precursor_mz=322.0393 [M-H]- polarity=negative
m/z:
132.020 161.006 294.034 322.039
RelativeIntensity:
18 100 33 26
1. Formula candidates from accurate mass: C8H12F3NO9 (+0.5 ppm), C16H10N3O3P (+1.9 ppm), C15H9N5O2S (-3.5 ppm); 43 CHNOPSFCl formulas within 5 ppm
2. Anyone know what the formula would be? C15H9N5O2S
3. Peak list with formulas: 161.006 C9H5OS-
4. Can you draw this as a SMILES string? O=C(Nc1cccn2nnnc12)c1cc2ccccc2c(=O)s1
5. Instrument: Orbitrap ID-X
6. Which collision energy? 20% (normalized)
